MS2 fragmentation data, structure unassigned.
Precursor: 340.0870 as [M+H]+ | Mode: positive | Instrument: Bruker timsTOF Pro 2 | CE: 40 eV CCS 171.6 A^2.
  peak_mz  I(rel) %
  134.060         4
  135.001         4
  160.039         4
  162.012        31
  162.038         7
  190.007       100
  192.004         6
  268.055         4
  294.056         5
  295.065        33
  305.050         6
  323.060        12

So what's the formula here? C16H13N5O2S
Which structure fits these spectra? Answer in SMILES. NC(=O)c1ccc(C)c(NC(=O)c2csc(-c3cnccn3)n2)c1
Identified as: N-(5-carbamoyl-2-methylphenyl)-2-(pyrazin-2-yl)-1,3-thiazole-4-carboxamide
